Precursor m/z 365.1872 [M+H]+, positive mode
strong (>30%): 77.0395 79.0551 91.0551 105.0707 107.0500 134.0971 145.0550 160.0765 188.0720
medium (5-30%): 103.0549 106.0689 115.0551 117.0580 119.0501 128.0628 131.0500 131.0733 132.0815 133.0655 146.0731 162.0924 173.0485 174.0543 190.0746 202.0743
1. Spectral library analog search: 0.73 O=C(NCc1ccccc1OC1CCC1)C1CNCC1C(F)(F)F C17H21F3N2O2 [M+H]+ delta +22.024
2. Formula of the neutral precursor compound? C22H24N2O3
3. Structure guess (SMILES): CC1(C)C(=O)Nc2cc(C(=O)NCc3ccccc3OCC3CC3)ccc21
4. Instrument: Bruker timsTOF Pro 2
5. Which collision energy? 60 eV
6. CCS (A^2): 198.5
